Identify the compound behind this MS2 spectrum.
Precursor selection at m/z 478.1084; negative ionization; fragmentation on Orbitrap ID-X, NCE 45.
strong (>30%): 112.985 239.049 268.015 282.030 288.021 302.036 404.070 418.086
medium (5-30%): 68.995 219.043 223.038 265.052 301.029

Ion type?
[M-H]-
Neutral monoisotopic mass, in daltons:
479.1160
Precursor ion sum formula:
C24H18ClFN5O3-
Determine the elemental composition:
C24H19ClFN5O3
What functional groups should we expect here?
alcohol; aniline nitrogen; nitrile; benzene ring; pyridine; aryl fluoride; aryl chloride
What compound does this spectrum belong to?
HBV-IN-4
Proposed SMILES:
N#Cc1ccc(Cn2nc(-c3cc(Cl)c(NCC(O)CO)nc3F)c3ccccc3c2=O)cc1
